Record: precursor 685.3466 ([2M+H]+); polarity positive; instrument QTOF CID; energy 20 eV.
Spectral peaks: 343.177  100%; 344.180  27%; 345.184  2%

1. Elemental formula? C18H22N4O3
